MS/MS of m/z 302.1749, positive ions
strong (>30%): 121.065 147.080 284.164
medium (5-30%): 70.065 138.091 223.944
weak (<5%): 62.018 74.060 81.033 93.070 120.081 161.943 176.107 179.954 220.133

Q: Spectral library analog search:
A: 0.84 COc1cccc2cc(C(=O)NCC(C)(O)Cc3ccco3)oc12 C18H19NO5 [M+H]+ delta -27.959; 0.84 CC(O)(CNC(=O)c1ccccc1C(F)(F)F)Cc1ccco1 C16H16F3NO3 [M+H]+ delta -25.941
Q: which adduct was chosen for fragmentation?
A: [M+H]+
Q: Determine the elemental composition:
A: C18H23NO3
Q: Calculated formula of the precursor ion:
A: C18H24NO3+
Q: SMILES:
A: OC(C)(CNC(=O)CCCc1ccccc1)Cc1ccco1
Q: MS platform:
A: Orbitrap ID-X
Q: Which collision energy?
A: NCE 20
